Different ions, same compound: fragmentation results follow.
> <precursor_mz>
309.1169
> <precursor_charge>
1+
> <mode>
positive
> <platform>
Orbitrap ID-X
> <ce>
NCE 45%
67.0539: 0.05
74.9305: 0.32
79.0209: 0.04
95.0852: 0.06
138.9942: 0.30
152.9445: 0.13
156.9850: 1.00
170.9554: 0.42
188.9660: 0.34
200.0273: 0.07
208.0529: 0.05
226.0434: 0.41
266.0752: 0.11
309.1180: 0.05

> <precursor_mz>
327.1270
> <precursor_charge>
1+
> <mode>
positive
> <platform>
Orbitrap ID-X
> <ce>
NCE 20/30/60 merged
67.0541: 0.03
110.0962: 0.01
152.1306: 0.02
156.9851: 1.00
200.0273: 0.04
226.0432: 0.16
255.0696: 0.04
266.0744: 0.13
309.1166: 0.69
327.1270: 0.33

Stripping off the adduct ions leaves 326.1202 from 309.1169 as [M+H-H2O]+, 326.1197 from 327.1270 as [M+H]+.
FORMULA: C16H20ClFN2O2
FRAGMENTS: from the [M+H]+ precursor, 309.1166 C16H19ClFN2O+; 266.0744 C14H14ClFNO+; 255.0696 C12H13ClFN2O+; 226.0432 C11H10ClFNO+; 156.9851 C7H3ClFO+
SMILES: O=C(c1c(F)cccc1Cl)N1CCN(CC(O)C2CC2)CC1
